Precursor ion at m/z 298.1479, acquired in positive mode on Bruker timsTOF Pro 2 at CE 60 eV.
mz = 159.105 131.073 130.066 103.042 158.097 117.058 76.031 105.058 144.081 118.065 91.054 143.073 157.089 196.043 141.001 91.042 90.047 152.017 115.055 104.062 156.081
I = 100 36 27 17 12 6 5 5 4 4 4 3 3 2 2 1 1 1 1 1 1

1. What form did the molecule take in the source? [M+H]+
2. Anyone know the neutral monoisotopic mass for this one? 297.1399
3. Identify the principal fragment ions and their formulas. 159.105 C11H13N+; 131.073 C9H9N+; 130.066 C9H8N+
4. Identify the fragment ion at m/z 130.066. C9H8N+
5. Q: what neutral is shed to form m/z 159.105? C4H11O3S
6. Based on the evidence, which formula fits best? C15H23NO3S
7. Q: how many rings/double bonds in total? 5
8. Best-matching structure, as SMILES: CCOC1CCCN(c2ccc(S(=O)(=O)CC)cc2)C1
9. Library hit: 1-[4-(ethanesulfonyl)phenyl]-3-ethoxypiperidine
